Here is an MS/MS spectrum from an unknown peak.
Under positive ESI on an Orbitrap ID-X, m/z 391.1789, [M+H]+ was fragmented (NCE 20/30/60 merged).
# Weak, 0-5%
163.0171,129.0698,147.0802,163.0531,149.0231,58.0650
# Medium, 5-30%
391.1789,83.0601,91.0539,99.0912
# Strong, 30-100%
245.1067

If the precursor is [M+H]+, then M = 391.1789 - 1.0073 = 390.1716 Da.
How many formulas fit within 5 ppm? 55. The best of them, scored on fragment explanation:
C13H27N8O2PS +0.2 ppm, 98%
C17H28FN2O5P -0.9 ppm, 98%
C19H26N4O3S -2.4 ppm, 100%
C17H20F2N8O -3.1 ppm, 98%
The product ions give C19H26N4O3S and C17H20F2N8O the same support; formula: C19H26N4O3S (-2.4 ppm, RDBE 9).
Fragments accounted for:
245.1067 C9H17N4O2S+, loss of C10H10O
147.0802 C10H11O+, loss of C9H16N4O2S
129.0698 C10H9+, loss of C9H18N4O3S
99.0912 C5H11N2+, loss of C14H16N2O3S
91.0539 C7H7+, loss of C12H20N4O3S; benzyl/tropylium
83.0601 C4H7N2+, loss of C15H20N2O3S
Likely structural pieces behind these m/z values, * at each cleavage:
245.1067 *N1CCCN(S(=O)(=O)c2cn(C)cn2)CC1
147.0802 *C(=O)CCCc1ccccc1
99.0912 *N1CCCN(*)CC1
91.0539 *Cc1ccccc1
Taken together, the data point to Cn1cnc(S(=O)(=O)N2CCCN(C(=O)CCCc3ccccc3)CC2)c1 (C19H26N4O3S).
